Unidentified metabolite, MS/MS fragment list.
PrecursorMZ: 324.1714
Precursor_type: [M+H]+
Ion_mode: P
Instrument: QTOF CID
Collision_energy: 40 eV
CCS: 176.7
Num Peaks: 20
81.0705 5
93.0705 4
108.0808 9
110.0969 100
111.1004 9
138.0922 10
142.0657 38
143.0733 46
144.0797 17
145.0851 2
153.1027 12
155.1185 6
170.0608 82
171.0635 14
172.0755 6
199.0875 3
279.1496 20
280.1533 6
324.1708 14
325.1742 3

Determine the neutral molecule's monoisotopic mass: 323.1634. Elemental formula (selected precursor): C19H22N3O2+. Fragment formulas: 279.1496 C18H19N2O+, 170.0608 C11H8NO+, 153.1027 C8H13N2O+, 143.0733 C10H9N+, 142.0657 C10H8N+, 138.0922 C8H12NO+, 110.0969 C7H12N+, 108.0808 C7H10N+. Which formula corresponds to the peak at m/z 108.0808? C7H10N+. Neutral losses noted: CH3NO (formamide (or NH3 + CO)) to 279.1496. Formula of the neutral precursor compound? C19H21N3O2. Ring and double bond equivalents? 11. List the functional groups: amide; benzene ring; pyridine; pyrrolidine. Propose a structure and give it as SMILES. NC(=O)C12CCCC1CN(C(=O)Cc1cccc3ncccc13)C2.
